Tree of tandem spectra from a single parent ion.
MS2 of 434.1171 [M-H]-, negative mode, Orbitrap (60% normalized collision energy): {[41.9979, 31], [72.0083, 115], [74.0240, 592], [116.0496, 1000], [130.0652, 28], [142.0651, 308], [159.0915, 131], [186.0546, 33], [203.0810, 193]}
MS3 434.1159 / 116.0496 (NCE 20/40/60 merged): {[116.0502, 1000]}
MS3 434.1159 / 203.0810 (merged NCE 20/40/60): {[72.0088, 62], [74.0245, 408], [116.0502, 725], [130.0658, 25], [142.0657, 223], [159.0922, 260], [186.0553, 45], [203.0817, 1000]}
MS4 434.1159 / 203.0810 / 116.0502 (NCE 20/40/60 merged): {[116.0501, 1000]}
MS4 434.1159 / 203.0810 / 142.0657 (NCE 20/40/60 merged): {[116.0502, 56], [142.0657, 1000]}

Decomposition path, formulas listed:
C23H20N3O4S-, minus C15H14N2O4S gives C8H6N-
C23H20N3O4S-, minus C12H9NO2S gives C11H11N2O2-, minus C3H5NO2 gives C8H6N-
C23H20N3O4S-, minus C12H9NO2S gives C11H11N2O2-, minus CH3NO2 gives C10H8N-
formula	C23H21N3O4S
smiles	COc1cccc(-c2nc(CC(=O)NC(Cc3c[nH]c4ccccc34)C(=O)O)cs2)c1
